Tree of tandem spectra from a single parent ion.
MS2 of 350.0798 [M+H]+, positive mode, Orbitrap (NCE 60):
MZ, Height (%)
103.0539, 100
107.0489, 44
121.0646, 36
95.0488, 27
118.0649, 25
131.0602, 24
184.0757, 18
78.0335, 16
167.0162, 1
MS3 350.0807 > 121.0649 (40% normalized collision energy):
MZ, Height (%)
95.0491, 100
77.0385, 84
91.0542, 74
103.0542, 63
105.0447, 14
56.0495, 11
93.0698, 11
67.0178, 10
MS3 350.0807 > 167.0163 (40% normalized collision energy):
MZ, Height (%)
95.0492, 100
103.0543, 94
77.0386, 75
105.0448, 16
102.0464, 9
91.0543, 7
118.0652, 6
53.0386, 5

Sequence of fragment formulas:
C15H16N3O5S+ -(C7H9N3O3)-> C8H7O2S+
Which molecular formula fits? C15H15N3O5S
Structural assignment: C(CNC(=O)c1ccnc(C(=O)O)c1)c1ccc(S(N)(=O)=O)cc1
